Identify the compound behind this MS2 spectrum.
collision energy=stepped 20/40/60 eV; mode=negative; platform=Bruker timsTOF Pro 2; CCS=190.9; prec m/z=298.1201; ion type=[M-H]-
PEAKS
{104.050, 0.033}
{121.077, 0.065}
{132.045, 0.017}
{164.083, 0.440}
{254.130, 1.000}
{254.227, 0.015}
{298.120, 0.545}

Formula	C16H17N3O3
Smiles	c1(CNC(=O)c2cc(C3CC3)nn2C)ccc(C(=O)O)cc1
